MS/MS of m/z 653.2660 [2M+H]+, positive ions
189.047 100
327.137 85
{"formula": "C16H15FN6O", "instrument": "Bruker timsTOF Pro 2", "collision_energy": "60 eV", "ccs": "238.1"}
